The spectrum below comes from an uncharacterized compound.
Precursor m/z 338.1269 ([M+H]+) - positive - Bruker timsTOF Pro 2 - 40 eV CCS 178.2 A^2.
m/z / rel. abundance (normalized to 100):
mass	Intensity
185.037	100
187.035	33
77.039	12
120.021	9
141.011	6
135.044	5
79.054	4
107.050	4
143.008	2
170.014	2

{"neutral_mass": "337.1193", "precursor_ion": "C16H21ClN3O3+", "fragments": "185.037 C9H10ClO2+, 141.011 C7H6ClO+, 135.044 C8H7O2+, 107.050 C7H7O+, 77.039 C6H5+", "diagnostic_ions": "107.050 = hydroxybenzyl; 77.039 = phenyl", "formula": "C16H20ClN3O3", "rdbe": "8", "groups": "methoxy; tertiary amine; benzene ring; pyrrolidine; aryl chloride", "smiles": "COc1cc(CN2CCC(c3nc(C)no3)C2)cc(Cl)c1OC"}
